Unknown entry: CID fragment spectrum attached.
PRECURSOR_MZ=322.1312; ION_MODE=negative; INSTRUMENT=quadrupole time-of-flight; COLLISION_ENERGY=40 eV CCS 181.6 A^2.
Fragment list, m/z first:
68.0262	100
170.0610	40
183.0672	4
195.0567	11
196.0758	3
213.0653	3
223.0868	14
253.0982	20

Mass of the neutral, [M-H]- basis: 322.1312 + 1.0073 = 323.1385 Da
Taking C17H17N5O2 from the 34 candidates at 10 ppm (+0.8 ppm error, RDBE 12).
Going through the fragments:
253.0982 C15H13N2O2-, loss of C2H3N3
223.0868 C14H11N2O-, loss of C3H5N3O
195.0567 C12H7N2O-, loss of C5H9N3O
170.0610 C11H8NO-, loss of C6H8N4O
68.0262 C2H2N3-, loss of C15H14N2O2
Substructure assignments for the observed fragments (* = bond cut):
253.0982 *CC(C)NC(=O)c1ccc(-c2ccccc2)[nH]c1=O
170.0610 *c1ccc(-c2ccccc2)[nH]c1=O
68.0262 *n1cncn1
It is 2-oxo-6-phenyl-N-[1-(1H-1,2,4-triazol-1-yl)propan-2-yl]-1,2-dihydropyridine-3-carboxamide, C17H17N5O2; SMILES string CC(Cn1cncn1)NC(=O)c1ccc(-c2ccccc2)[nH]c1=O.
